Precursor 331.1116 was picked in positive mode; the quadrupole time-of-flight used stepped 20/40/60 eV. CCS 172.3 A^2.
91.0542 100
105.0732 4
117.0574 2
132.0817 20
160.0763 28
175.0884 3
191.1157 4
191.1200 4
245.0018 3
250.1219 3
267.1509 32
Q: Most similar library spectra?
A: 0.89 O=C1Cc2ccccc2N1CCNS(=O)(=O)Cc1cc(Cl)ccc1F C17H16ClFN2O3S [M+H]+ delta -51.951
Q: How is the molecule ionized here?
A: [M+H]+
Q: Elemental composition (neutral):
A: C17H18N2O3S
Q: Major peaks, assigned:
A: 160.0763 C10H10NO+, 132.0817 C9H10N+, 91.0542 C7H7+
Q: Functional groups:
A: lactam, sulfonamide, benzene ring
Q: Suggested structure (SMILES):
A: O=C1Cc2ccccc2N1CCNS(=O)(=O)Cc1ccccc1
Q: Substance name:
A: N-[2-(2-oxo-2,3-dihydro-1H-indol-1-yl)ethyl]-1-phenylmethanesulfonamide
